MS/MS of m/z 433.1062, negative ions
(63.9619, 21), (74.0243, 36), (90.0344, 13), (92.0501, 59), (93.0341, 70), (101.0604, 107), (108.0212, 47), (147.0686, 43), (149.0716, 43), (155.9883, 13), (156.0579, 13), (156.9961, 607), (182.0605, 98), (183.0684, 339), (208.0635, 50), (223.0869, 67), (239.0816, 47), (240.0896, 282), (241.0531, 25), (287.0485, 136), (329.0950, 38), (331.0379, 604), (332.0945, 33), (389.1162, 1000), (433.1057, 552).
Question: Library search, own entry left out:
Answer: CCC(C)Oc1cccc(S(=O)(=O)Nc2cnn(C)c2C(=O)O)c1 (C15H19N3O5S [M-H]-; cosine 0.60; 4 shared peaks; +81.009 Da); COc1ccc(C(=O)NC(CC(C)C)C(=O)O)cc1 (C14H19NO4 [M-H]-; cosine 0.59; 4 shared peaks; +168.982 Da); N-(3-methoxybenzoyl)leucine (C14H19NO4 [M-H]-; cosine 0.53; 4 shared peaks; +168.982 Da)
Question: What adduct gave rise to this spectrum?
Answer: [M-H]-
Question: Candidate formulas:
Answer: C14H25Cl2FN4O6 (-0.1 ppm), C24H19F5S (+1.6 ppm), C20H22N2O7S (-3.0 ppm), C16H24ClF4N2O3P (-3.3 ppm); 141 CHNOPSFCl formulas within 5 ppm
Question: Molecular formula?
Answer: C20H22N2O7S
Question: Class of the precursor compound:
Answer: Benzene and substituted derivatives / Benzoic acids and derivatives
Question: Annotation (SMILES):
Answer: CC(C)(C)C(=O)Oc1ccc(S(=O)(=O)Nc2ccccc2C(=O)NCC(=O)O)cc1
Question: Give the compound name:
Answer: Sivelestat
Question: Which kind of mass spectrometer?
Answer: Orbitrap ID-X
Question: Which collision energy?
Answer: NCE 20/30/60 merged
